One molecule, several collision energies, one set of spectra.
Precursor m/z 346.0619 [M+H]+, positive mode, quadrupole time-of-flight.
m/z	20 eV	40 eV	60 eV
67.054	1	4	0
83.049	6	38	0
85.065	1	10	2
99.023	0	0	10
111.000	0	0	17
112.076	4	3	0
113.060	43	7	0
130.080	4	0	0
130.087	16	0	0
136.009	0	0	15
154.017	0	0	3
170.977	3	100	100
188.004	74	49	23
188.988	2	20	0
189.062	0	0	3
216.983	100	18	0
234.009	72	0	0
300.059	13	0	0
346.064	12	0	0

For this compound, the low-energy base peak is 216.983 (C9H7Cl2O2+) and the high-energy base peak is 170.977 (C8H5Cl2+).
Q: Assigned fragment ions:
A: 300.059 C14H16Cl2NO2+, 234.009 C9H10Cl2NO2+, 216.983 C9H7Cl2O2+, 188.988 C8H7Cl2O+, 188.004 C8H8Cl2N+, 170.977 C8H5Cl2+, 136.009 C8H5Cl+, 130.087 C6H12NO2+
Q: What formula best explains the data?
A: C15H17Cl2NO4
Q: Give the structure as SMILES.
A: CC1CC(C(=O)NC(C)(C(=O)O)c2ccc(Cl)c(Cl)c2)CO1
